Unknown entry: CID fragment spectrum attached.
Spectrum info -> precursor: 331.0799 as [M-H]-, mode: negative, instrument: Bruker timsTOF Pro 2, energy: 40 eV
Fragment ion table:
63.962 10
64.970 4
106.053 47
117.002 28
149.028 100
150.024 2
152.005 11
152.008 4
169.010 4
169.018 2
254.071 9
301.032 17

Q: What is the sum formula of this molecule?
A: C13H20N2O4S2
Q: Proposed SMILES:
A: CS(C)(=O)=Nc1ccccc1NS(=O)(=O)CC1CCCO1
Q: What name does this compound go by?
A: N-(2-{[dimethyl(oxo)-lambda6-sulfanylidene]amino}phenyl)-1-(oxolan-2-yl)methanesulfonamide
